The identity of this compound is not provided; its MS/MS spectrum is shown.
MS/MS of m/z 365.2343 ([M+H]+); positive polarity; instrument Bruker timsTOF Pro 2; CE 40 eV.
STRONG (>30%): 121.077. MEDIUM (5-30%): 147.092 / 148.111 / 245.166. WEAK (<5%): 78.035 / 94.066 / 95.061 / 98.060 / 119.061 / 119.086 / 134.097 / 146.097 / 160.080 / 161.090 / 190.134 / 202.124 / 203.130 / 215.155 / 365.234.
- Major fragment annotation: 245.166 C15H21N2O+; 202.124 C13H16NO+; 148.111 C10H14N+; 147.092 C9H11N2+; 121.077 C7H9N2+
- State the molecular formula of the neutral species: C22H28N4O
- What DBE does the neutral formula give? 11
- List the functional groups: lactam; tertiary amine; aniline nitrogen; benzene ring; pyridine; piperazine
- Resolved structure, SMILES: c1(C)cc(C)cc(C)c1N1CCC(N2CCN(c3ccccn3)CC2)C1=O
